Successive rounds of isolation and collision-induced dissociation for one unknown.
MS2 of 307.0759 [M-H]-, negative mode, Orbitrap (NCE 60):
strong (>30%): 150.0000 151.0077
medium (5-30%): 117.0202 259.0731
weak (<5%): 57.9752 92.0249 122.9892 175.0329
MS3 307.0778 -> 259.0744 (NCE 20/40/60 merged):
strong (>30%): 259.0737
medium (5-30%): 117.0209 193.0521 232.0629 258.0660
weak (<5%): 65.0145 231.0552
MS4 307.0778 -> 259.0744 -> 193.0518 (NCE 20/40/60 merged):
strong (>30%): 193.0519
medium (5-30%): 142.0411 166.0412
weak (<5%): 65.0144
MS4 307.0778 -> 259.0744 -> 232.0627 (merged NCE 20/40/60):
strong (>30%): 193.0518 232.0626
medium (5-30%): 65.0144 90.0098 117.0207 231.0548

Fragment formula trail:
C15H11N6S- -(CH4S)-> C14H7N6- -(CHN)-> C13H6N5-
Formula: C15H12N6S
Name: 2-methyl-3-[(9H-purin-6-ylsulfanyl)methyl]quinoxaline
Smiles: Cc1nc2ccccc2nc1CSc1ncnc2nc[nH]c12
